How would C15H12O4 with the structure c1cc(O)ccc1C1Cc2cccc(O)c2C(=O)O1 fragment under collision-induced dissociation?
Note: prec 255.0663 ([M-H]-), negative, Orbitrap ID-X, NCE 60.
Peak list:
**large [>30%]** 211.075 [C14H11O2-]	209.060 [C14H9O2-]	169.065	143.049
**medium [5-30%]** 237.055 [C15H9O3-]	210.068 [C14H10O2-]	208.052 [C14H8O2-]	196.052 [C13H8O2-]	195.044 [C13H7O2-]	193.065 [C14H9O-]	183.080 [C13H11O-]	182.072 [C13H10O-]	181.065 [C13H9O-]	180.057 [C13H8O-]	168.057	167.049	121.029 [C7H5O2-]	119.049 [C8H7O-]	117.034 [C8H5O-]	93.034 [C6H5O-]
